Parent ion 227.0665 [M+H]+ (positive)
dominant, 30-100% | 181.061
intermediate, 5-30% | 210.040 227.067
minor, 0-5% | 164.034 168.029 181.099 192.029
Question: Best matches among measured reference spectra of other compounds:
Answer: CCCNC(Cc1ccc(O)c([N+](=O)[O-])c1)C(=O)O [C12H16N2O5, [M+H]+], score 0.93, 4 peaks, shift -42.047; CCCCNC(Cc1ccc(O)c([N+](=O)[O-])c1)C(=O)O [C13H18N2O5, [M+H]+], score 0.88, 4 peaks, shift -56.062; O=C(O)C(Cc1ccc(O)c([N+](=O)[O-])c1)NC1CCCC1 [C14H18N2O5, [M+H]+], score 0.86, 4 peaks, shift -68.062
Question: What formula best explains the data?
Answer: C9H10N2O5
Question: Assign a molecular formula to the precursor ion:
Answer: C9H11N2O5+
Question: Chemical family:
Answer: Carboxylic acids and derivatives / Amino acids, peptides, and analogues
Question: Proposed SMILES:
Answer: [O-][N+](=O)c1cc(CC(N)C(=O)O)ccc1O
Question: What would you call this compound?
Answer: 3-Nitro-L-tyrosine
Question: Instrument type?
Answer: Orbitrap ID-X
Question: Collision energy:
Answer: NCE 15%
